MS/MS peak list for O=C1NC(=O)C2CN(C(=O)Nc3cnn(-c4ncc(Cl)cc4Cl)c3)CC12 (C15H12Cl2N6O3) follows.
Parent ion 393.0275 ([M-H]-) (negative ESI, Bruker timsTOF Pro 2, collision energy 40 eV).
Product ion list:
96.0093 2 = C4H2NO2-, 97.0170 19, 110.0251 45 = C5H4NO2-, 122.0247 3 = C6H4NO2-, 139.0516 100 = C6H7N2O2-, 225.9585 13
CCS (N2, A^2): 196.3
